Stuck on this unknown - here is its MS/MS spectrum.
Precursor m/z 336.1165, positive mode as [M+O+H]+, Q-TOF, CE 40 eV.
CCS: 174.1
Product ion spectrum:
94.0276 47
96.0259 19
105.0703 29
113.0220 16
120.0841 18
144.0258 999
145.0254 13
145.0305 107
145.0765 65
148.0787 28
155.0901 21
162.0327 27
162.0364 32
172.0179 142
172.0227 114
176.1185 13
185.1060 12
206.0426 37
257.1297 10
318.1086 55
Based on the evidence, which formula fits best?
C16H15F2N3O2
Please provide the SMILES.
O=C(c1ccc(OC(F)F)cn1)N1CCC(c2ccccn2)C1
